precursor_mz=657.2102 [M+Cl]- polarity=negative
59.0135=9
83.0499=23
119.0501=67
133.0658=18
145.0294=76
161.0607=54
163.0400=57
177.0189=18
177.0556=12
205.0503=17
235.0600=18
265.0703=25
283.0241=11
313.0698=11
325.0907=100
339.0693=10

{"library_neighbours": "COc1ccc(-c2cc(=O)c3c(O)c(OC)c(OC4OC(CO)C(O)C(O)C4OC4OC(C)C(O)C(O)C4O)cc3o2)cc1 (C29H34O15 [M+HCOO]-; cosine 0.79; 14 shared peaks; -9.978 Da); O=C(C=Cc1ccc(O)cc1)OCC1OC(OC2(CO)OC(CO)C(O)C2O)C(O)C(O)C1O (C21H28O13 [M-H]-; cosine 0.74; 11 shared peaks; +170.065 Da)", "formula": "C34H38O11", "fragments": "265.0703 C13H13O6-; 235.0600 C12H11O5-; 163.0400 C9H7O3-; 161.0607 C10H9O2-; 145.0294 C9H5O2-; 133.0658 C9H9O-; 119.0501 C8H7O-; 83.0499 C5H7O-", "smiles": "O=C(CCc1ccc(O)cc1)CC(CCc1ccc(O)cc1)OC1OC(COC(=O)C=Cc2ccc(O)cc2)C(O)C(O)C1O", "instrument": "Orbitrap ID-X", "collision_energy": "stepped or merged NCE 15/20/60"}
